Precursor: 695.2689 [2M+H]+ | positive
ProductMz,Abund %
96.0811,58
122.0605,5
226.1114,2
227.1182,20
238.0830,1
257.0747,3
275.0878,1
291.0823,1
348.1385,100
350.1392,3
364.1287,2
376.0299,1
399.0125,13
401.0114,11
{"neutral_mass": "347.1304", "formula": "C17H21N3O3S", "fragments": "227.1182 C14H15N2O+, 122.0605 C7H8NO+, 96.0811 C6H10N+", "rdbe": "9", "groups": "amide, sulfonamide, benzene ring", "smiles": "Cc1ccc(NC(=O)c2ccc(C)n2C)cc1S(=O)(=O)NC1CC1", "instrument": "Bruker timsTOF Pro 2", "collision_energy": "40 eV", "ccs": "248.8"}
